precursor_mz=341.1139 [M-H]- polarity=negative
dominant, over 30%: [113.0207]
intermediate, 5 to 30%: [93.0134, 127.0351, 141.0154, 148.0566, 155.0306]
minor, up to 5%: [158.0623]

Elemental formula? C16H20F2N2O2S. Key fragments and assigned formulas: 148.0566 C9H7FN-; 141.0154 C7H3F2O-; 113.0207 C6H3F2-. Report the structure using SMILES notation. O=C(NC1CCSCC1)N1CCOC(c2ccc(F)c(F)c2)C1. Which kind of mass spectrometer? Bruker timsTOF Pro 2. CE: 60 eV. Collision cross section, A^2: 180.2.
